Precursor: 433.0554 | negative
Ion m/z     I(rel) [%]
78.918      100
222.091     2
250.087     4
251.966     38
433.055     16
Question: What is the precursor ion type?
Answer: [M-H]-
Question: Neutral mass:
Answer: 434.0630
Question: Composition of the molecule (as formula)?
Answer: C23H19BrN2O2
Question: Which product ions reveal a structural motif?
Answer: 78.918 = bromide
Question: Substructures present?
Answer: amide, lactam, benzene ring, aryl bromide
Question: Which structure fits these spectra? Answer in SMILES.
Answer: O=C(Nc1ccccc1Br)C1CC(=O)N(c2ccc3c4c(cccc24)CC3)C1
Question: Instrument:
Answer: Orbitrap ID-X
Question: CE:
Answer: stepped or merged NCE 20/30/60
